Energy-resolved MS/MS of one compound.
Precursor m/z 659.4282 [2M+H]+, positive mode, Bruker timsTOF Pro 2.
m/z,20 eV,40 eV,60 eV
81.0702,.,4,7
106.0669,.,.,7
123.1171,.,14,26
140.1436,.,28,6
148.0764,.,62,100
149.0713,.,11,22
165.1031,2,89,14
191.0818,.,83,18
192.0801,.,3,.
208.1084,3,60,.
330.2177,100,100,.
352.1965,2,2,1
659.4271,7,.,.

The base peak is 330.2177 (C19H28N3O2+) when the collision energy is low and 148.0764 (C9H10NO+) when it is high.
Peak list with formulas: 330.2177 C19H28N3O2+, 208.1084 C10H14N3O2+, 191.0818 C10H11N2O2+, 165.1031 C9H13N2O+, 149.0713 C8H9N2O+, 148.0764 C9H10NO+, 140.1436 C9H18N+, 123.1171 C9H15+. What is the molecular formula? C19H27N3O2. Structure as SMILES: CC(=O)Nc1cccc(CNC(=O)NC(C)C2CC3CCC2C3)c1.
